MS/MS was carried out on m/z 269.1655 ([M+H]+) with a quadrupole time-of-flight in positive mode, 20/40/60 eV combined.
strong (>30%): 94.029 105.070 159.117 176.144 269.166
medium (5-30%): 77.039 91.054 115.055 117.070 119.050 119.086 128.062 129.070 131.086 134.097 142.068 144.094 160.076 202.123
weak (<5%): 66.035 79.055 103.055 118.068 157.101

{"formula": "C17H20N2O", "groups": "amide; benzene ring; pyrrolidine", "smiles": "Cc1ccccc1C1CC(C)N(C(=O)c2ccc[nH]2)C1"}
